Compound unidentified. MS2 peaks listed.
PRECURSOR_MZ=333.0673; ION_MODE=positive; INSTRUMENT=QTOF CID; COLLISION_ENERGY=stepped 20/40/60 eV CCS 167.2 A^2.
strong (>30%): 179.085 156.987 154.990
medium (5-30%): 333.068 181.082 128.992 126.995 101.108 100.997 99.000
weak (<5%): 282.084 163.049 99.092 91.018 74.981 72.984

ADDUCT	[M+H]+
FORMULA	C13H17ClN2O4S
SMILES	CS(=O)(=O)N1CCCN(C(=O)c2ccc(O)c(Cl)c2)CC1
